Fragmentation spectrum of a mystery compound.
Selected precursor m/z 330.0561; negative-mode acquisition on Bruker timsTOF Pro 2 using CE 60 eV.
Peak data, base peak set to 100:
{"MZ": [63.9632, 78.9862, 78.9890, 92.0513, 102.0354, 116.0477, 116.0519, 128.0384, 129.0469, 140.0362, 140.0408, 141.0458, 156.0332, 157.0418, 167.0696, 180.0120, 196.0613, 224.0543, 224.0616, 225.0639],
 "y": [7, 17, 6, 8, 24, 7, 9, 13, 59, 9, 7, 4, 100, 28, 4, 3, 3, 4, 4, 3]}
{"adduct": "[M-H]-", "neutral_mass": "331.0627", "precursor_ion": "C15H12N3O4S-", "fragments": "141.0458 C9H5N2-, 78.9862 CH3O2S-, 63.9632 O2S-", "formula": "C15H13N3O4S", "rdbe": "11", "groups": "amide, sulfone, benzene ring, furan, pyrazole", "smiles": "CS(=O)(=O)c1ccccc1-n1cc(NC(=O)c2ccco2)cn1"}
